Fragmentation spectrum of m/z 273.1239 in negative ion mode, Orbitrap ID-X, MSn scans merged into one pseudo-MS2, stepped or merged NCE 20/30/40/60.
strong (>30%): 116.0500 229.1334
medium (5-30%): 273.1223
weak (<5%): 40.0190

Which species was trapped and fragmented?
[M-H]-
Which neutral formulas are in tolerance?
C11H22F3O2P (+0.8 ppm), C9H19N6O2P (+1.7 ppm), C15H18N2O3 (-2.1 ppm), C10H18F4N2O2 (+2.7 ppm), C7H20ClFN6O2 (-3.1 ppm); 11 CHNOPSFCl formulas within 5 ppm
What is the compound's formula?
C15H18N2O3
Main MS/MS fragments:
229.1334 C14H17N2O-; 116.0500 C8H6N-
Propose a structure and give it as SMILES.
CCC(C)C(NC(=O)c1cc2ccccc2[nH]1)C(=O)O
Chemical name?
N-(1H-indol-2-ylcarbonyl)-L-isoleucine
